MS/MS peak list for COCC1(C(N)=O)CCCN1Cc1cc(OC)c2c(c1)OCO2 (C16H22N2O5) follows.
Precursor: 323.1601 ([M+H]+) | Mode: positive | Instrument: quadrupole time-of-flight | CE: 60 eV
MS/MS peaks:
(63.023,4%); (64.031,4%); (77.039,79%); (79.055,18%); (81.070,2%); (92.026,26%); (94.042,11%); (107.050,4%); (109.065,3%); (120.021,44%);
(122.037,16%); (135.044,8%); (150.032,6%); (165.056,100%)
CCS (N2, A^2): 175.0
